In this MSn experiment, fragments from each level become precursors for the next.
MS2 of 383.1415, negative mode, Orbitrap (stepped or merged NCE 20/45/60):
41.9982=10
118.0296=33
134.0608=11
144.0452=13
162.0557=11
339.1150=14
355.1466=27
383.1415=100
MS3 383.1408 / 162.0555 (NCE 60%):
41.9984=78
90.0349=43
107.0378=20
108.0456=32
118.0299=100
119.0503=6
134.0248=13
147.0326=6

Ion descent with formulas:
C21H20FN2O4-, minus C12H12FNO2 gives C9H8NO2-
Adduct	[M-H]-
Formula	C21H21FN2O4
Smiles	CC1Oc2c(cccc2C(=O)NC2(c3ccc(F)cc3)CCOCC2)NC1=O
